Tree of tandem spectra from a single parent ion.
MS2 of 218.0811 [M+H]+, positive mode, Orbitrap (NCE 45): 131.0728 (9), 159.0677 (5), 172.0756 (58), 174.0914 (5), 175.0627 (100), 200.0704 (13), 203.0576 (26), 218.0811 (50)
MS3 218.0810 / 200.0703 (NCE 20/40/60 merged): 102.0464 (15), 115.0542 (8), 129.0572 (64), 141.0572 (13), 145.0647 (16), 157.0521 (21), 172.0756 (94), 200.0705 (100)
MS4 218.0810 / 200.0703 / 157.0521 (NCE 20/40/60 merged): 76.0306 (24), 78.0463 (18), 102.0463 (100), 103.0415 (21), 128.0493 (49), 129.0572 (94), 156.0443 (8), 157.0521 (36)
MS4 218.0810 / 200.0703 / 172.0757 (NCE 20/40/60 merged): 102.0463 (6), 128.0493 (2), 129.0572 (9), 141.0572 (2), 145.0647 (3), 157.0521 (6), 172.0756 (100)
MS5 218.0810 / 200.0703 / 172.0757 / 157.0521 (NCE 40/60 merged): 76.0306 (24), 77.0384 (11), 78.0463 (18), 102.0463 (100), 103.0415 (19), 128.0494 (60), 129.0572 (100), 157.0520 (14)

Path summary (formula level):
C12H12NO3+, minus H2O gives C12H10NO2+, minus C2H3O gives C10H7NO+
C12H12NO3+, minus H2O gives C12H10NO2+, minus CO gives C11H10NO+, minus CH3 gives C10H7NO+
Question: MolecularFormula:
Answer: C12H11NO3
Question: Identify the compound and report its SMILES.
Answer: COc1ccc2cc(C(=O)O)c(C)nc2c1
